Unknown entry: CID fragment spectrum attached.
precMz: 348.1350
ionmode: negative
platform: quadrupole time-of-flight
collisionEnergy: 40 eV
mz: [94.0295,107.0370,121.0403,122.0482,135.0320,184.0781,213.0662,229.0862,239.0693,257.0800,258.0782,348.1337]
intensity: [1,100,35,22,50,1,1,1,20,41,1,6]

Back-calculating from [M-H]-, 348.1350 + 1.0073 yields a neutral mass of 349.1423 Da.
For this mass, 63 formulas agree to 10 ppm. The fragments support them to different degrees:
C10H17F2N9O3 +0.1 ppm, 100%
C20H19N3O3 -1.0 ppm, 99%
C11H21FN7O3P -1.4 ppm, 100%
Fragment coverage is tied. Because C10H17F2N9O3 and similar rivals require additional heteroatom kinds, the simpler C20H19N3O3 is chosen (-1.0 ppm; RDBE 13).
Consistent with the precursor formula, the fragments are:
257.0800 C13H11N3O3-, loss of C7H7
135.0320 C7H5NO2-, loss of C13H13N2O
122.0482 C6H6N2O-, loss of C14H12NO2
121.0403 C6H5N2O-, loss of C14H13NO2
107.0370 C6H5NO-, loss of C14H13N2O2
Structural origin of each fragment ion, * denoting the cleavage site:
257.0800 *Oc1cc(CNC(=O)c2ccc(C)[nH]c2=O)ccn1
135.0320 *C(=O)c1ccc(C)[nH]c1=O
122.0482 *NCc1ccnc(O*)c1
121.0403 *NCc1ccnc(O*)c1
Confirmed: Cc1ccc(C(=O)NCc2ccnc(OCc3ccccc3)c2)c(=O)[nH]1 (C20H19N3O3).
